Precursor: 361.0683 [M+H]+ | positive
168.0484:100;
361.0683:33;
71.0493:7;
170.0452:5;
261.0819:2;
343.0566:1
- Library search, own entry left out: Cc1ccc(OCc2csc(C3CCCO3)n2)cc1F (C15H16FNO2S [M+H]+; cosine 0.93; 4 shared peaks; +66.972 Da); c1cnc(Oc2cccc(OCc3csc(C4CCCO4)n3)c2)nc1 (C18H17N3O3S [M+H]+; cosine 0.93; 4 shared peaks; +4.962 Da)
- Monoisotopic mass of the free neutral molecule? 360.0602
- From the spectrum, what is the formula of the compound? C17H16N2O3S2
- Annotate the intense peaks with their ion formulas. 168.0484 C8H10NOS+; 71.0493 C4H7O+
- How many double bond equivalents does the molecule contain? 11
- Which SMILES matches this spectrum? c1csc(Oc2ccc(OCc3csc(C4CCCO4)n3)cc2)n1
- Which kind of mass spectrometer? Bruker timsTOF Pro 2
- Collision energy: 20 eV
- Collision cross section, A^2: 175.1
